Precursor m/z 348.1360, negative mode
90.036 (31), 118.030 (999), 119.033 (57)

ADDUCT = [M-H]-
NEUTRAL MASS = 349.1426
CANDIDATE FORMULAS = C20H19N3O3 (+1.8 ppm), C8H19F4N9S (+3.6 ppm), C14H20N7O2P (+4.8 ppm), C17H23N3O3S (-7.8 ppm), C16H15N9O (+9.5 ppm); 65 CHNOPSFCl formulas within 10 ppm
FORMULA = C20H19N3O3
FRAGMENTS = 118.030 C7H4NO-, 90.036 C6H4N-
SMILES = Cc1ccc2c(c1)C(NC(=O)N1CC(Oc3ccc(C#N)cc3)C1)CO2
INSTRUMENT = Bruker timsTOF Pro 2
COLLISION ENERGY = stepped 20/40/60 eV
CCS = 194.3
